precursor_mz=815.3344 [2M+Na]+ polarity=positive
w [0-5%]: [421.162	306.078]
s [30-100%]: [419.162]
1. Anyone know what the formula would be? C19H28N2O5S
2. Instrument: Bruker timsTOF Pro 2
3. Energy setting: 40 eV
4. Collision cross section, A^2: 279.0
